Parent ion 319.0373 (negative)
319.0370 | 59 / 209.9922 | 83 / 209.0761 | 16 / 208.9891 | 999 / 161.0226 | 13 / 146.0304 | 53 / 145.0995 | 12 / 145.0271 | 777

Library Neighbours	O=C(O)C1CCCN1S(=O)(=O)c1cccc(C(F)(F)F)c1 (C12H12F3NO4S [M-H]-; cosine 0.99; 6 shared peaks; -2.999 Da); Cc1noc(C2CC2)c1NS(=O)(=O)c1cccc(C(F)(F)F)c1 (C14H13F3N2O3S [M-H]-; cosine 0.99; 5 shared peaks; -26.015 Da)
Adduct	[M-H]-
Formula	C12H11F3N2O3S
Precursor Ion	C12H10F3N2O3S-
Fragments	208.9891 C7H4F3O2S-; 145.0271 C7H4F3-
Name	N-(3,5-dimethyl-1,2-oxazol-4-yl)-2-(trifluoromethyl)benzene-1-sulfonamide
Smiles	Cc1noc(C)c1NS(=O)(=O)c1ccccc1C(F)(F)F
Instrument	Bruker timsTOF Pro 2
Collision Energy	20 eV
Ccs	157.3
